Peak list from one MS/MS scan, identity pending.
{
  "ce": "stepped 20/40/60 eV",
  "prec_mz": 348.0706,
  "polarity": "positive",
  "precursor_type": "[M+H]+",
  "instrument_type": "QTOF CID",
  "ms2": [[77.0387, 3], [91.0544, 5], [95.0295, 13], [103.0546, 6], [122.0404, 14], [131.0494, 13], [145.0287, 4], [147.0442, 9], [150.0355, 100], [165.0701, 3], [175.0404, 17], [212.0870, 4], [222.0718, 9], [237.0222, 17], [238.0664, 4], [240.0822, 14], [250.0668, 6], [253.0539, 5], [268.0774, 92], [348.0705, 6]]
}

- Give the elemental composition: C17H14FNO4S
- Putative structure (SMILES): S(C)(=O)(=O)Cc1c(C(=O)Nc2cccc(F)c2)oc2ccccc12
- Known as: N-(3-fluorophenyl)-3-(methanesulfonylmethyl)-1-benzofuran-2-carboxamide
